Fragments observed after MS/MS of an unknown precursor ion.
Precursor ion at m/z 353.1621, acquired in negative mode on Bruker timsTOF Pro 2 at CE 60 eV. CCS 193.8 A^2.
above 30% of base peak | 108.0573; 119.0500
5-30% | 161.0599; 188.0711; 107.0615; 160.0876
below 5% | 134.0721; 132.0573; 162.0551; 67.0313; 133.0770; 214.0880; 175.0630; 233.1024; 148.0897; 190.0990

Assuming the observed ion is [M-H]-, M is 353.1621 + 1.0073 = 354.1694 Da.
My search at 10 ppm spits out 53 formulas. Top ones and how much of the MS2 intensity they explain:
C19H22N4O3 +0.5 ppm, 100%
C12H22N10OS -1.4 ppm, 100%
C16H23FN4O4 -2.7 ppm, 100%
C14H23ClN8O +2.9 ppm, 100%
C13H23N8O2P +3.4 ppm, 100%
Equal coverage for C19H22N4O3 and C12H22N10OS in the MS/MS; the formula we report is C19H22N4O3 (+0.5 ppm, RDBE 11).
MS2 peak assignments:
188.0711 C11H10NO2-, loss of C8H11N3O
161.0599 C10H9O2-, loss of C9H12N4O
160.0876 C9H10N3-, loss of C10H11NO3
134.0721 C7H8N3-, loss of C12H13NO3
119.0500 C8H7O-, loss of C11H14N4O2
108.0573 C5H6N3-, loss of C14H15NO3
107.0615 C6H7N2-, loss of C13H14N2O3
Fragment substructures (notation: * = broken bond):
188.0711 *CC(*)NC(=O)c1ccc2c(c1)COC2
134.0721 *CC(*)Nc1ccnc(C)n1
119.0500 *c1ccc2c(c1)COC2
108.0573 *Nc1ccnc(C)n1
These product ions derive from Cc1nccc(NC2COCCC2NC(=O)c2ccc3c(c2)COC3)n1, molecular formula C19H22N4O3.
